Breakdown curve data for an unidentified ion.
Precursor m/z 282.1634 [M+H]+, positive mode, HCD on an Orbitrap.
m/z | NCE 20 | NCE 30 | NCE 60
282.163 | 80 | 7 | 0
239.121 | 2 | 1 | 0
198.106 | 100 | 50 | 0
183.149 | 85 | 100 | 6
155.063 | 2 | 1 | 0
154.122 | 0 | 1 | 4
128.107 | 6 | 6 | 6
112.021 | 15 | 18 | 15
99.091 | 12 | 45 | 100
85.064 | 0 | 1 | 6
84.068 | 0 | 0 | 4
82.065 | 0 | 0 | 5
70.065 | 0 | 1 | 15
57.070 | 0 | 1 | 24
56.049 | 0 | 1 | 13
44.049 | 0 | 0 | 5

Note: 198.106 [C9H16N3S+] is the top peak at low CE, replaced by 99.091 [C5H11N2+] once the energy is high.
- Assigned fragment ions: 198.106 C9H16N3S+, 183.149 C10H19N2O+, 112.021 C5H6NS+, 99.091 C5H11N2+, 70.065 C4H8N+, 57.070 C4H9+, 56.049 C3H6N+
- Formula: C14H23N3OS
- Assigned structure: CCCCC(=O)N1CCN(Cc2nc(C)cs2)CC1
